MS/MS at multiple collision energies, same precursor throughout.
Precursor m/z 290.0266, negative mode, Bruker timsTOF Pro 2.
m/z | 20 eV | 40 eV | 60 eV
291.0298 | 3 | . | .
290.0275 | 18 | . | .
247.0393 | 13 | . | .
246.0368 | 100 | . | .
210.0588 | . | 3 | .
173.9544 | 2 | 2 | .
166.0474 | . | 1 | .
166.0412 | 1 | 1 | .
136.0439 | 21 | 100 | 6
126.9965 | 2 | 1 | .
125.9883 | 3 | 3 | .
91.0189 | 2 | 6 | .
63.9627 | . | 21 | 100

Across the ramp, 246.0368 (C10H13ClNO2S-) is the base peak at the low end and 63.9627 (O2S-) at the high end.
ADDUCT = [M-H]-
FORMULA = C11H14ClNO4S
SMILES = CC(C)(C)NS(=O)(=O)c1cc(C(=O)O)ccc1Cl
